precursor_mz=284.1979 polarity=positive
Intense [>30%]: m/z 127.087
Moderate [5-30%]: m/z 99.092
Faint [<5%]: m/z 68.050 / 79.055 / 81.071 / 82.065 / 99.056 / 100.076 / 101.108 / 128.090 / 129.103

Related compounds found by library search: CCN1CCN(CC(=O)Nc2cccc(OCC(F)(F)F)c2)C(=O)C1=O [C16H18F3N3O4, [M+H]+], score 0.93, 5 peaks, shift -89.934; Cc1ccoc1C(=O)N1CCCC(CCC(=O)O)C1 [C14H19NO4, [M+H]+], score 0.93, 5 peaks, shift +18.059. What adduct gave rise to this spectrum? [M+H]+. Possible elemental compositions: C14H25N3O3 (+3.6 ppm), C9H23F2N7O (-9.2 ppm), C14H28ClF2N (+9.9 ppm); 9 CHNOPSFCl formulas within 10 ppm. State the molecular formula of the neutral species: C14H25N3O3. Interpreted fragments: 129.103 C6H13N2O+, 127.087 C6H11N2O+, 99.092 C5H11N2+, 82.065 C5H8N+, 81.071 C6H9+. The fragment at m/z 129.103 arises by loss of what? C8H13NO2. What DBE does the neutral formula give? 4. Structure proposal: CCN1CCN(C(=O)NC(C)C2(OC)CCC2)CC1=O. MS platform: Bruker timsTOF Pro 2. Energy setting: 40 eV. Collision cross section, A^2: 171.4.
